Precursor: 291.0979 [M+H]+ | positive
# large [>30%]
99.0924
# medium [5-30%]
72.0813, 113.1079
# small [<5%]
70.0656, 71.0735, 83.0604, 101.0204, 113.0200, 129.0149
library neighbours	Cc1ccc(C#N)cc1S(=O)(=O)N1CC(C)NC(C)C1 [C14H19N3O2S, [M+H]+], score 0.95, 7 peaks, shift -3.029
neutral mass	290.0901
candidate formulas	C12H16F2N2O2S (+2.0 ppm), C8H20Cl2N4O3 (-2.1 ppm), C12H13F3N2O3 (+9.6 ppm); 44 CHNOPSFCl formulas within 10 ppm
formula	C12H16F2N2O2S
precursor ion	C12H17F2N2O2S+
fragments	113.1079 C6H13N2+, 113.0200 C6H3F2+, 99.0924 C5H11N2+, 72.0813 C4H10N+, 71.0735 C4H9N+
rdbe	5
smiles	CC1CN(S(=O)(=O)c2ccc(F)cc2F)CC(C)N1
instrument	Bruker timsTOF Pro 2
collision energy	60 eV
ccs	161.4
